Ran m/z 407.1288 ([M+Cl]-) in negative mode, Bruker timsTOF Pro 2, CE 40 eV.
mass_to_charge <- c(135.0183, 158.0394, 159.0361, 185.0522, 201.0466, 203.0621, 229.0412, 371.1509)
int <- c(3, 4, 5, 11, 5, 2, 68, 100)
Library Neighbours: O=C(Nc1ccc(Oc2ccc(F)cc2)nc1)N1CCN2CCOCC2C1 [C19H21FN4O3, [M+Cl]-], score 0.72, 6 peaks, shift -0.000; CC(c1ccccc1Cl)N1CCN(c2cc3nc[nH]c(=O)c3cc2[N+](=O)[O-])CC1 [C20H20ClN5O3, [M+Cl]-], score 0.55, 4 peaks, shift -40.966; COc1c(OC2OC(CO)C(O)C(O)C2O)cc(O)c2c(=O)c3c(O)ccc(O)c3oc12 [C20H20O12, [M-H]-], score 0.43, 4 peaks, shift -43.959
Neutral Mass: 372.1598
Formula: C19H21FN4O3
Fragments: 371.1509 C19H20FN4O3-; 201.0466 C11H6FN2O-; 185.0522 C11H6FN2-
Smiles: c1nc(Oc2cccc(F)c2)ccc1NC(=O)N1CCN2CCOCC2C1
Name: N-[6-(3-fluorophenoxy)pyridin-3-yl]-octahydropyrazino[2,1-c][1,4]oxazine-8-carboxamide
